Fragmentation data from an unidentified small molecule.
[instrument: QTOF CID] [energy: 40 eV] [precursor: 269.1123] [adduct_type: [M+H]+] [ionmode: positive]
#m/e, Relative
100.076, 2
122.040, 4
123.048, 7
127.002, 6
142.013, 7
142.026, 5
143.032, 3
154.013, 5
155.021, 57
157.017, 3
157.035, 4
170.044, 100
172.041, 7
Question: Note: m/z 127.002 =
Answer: C6H4FS+
Question: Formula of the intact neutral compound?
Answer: C13H17FN2OS
Question: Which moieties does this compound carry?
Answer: amide, aniline nitrogen, thioether, benzene ring, aryl fluoride
Question: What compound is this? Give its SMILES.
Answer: CSc1ccc(NCC(=O)NCC2CC2)cc1F
Question: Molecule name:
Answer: N-(cyclopropylmethyl)-2-{[3-fluoro-4-(methylsulfanyl)phenyl]amino}acetamide
